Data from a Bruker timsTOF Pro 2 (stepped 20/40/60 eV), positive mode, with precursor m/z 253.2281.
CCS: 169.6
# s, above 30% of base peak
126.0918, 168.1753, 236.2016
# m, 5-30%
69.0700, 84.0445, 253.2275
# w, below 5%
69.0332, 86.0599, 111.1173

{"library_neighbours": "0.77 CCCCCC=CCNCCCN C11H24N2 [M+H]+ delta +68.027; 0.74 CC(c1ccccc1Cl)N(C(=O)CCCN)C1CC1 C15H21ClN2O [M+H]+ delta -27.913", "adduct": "[M+H]+", "neutral_mass": "252.2202", "formula": "C15H28N2O", "smiles": "CCC1CCC(N(C(=O)CCCN)C2CC2)CC1"}
